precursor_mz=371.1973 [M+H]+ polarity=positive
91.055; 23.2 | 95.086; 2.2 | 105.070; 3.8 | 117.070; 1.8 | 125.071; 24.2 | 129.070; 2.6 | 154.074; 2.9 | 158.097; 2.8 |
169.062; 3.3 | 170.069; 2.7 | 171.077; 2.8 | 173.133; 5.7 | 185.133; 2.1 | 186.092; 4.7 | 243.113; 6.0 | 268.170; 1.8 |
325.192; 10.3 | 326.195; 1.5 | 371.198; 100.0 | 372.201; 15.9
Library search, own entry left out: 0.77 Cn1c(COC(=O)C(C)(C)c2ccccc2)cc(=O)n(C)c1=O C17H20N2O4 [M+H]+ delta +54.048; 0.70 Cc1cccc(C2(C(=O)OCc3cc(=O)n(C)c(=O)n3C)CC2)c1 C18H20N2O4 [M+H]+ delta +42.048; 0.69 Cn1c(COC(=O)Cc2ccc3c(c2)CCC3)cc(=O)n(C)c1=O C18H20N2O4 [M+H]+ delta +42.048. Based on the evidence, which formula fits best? C21H26N2O4. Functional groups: ester, benzene ring, pyrimidine. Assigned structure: C1CCCC(Cc2ccccc2)(C(=O)OCc2cc(=O)n(C)c(=O)n2C)C1. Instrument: Bruker timsTOF Pro 2. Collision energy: stepped 20/40/60 eV. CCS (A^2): 185.5.
